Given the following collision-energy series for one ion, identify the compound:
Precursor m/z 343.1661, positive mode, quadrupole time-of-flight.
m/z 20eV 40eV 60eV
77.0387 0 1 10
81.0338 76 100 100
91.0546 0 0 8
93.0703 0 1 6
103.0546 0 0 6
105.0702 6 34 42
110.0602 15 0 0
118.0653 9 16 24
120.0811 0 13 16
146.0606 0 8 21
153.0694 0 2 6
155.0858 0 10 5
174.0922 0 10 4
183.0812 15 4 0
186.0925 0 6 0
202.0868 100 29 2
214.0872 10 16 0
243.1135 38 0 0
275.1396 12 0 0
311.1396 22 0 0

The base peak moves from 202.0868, C12H12NO2+, at the lowest energy to 81.0338, C5H5O+, at the highest.
{"adduct": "[M+H]+", "fragments": "311.1396 C18H19N2O3+, 275.1396 C15H19N2O3+, 243.1135 C14H15N2O2+, 214.0872 C13H12NO2+, 202.0868 C12H12NO2+, 146.0606 C9H8NO+, 120.0811 C8H10N+, 118.0653 C8H8N+", "formula": "C19H22N2O4", "smiles": "COCc1ccccc1CNC(=O)C1CC(=O)N(Cc2ccco2)C1"}
